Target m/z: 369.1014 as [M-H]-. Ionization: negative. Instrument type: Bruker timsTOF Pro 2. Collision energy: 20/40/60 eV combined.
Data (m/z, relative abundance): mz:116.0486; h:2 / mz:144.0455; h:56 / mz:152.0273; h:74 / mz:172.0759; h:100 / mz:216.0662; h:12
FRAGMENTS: 216.0662 C12H10NO3-; 172.0759 C11H10NO-; 152.0273 C8H7ClN-; 144.0455 C9H6NO-
FORMULA: C20H19ClN2O3
SMILES: O=C(C1CCCN1C(=O)c1ccccc1O)N1CCc2c(Cl)cccc21
